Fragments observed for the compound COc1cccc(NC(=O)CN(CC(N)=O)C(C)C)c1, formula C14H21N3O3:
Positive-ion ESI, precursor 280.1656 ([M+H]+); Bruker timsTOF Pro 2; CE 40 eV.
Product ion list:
136.0766 100 C8H10NO+
87.0568 10 C3H7N2O+
124.0765 9 C7H10NO+
129.1030 7 C6H13N2O+
CCS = 168.7
